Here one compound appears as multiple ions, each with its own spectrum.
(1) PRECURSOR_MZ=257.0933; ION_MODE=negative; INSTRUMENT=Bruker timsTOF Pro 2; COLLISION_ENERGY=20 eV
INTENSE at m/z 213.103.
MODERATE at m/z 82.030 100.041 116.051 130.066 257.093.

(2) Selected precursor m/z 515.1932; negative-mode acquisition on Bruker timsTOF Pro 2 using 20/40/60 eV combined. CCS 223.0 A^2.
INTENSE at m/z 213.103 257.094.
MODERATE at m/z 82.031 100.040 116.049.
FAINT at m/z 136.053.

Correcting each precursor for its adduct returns 258.1006 from 257.0933 as [M-H]-; 258.1002 from 515.1932 as [2M-H]-.
formula	C14H14N2O3
fragments	from the [2M-H]- precursor, 257.094 C14H13N2O3-, 213.103 C13H13N2O-, 116.049 C8H6N-, 100.040 C4H6NO2-, 82.031 C4H4NO-
smiles	O=C(O)C1CN(C(=O)Cn2ccc3ccccc32)C1
